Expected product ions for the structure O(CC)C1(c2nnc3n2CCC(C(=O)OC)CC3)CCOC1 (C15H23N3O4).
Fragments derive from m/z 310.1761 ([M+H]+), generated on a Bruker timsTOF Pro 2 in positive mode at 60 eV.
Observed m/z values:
# m/z (Th)  RA
82.040  85
92.050  245
96.056  97
108.056  254
109.077  151
120.057  184
121.064  143
122.072  122
134.072  138
136.088  999
148.087  132
160.088  149
162.104  164
174.103  88
176.083  193
176.119  228
CCS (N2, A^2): 169.9
